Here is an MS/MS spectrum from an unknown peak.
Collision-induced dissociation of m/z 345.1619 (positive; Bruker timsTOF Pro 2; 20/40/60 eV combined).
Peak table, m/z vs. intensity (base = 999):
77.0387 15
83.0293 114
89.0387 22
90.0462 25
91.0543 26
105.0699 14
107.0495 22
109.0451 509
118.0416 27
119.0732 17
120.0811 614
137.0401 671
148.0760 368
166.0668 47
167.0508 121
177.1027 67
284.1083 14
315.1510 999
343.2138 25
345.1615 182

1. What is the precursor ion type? [M+H]+
2. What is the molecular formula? C19H21FN2O3
3. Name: 4-({[(6-fluoro-2,4-dihydro-1,3-benzodioxin-8-yl)methyl](methyl)amino}methyl)-N-methylbenzamide
4. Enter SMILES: CNC(=O)c1ccc(CN(C)Cc2cc(F)cc3c2OCOC3)cc1
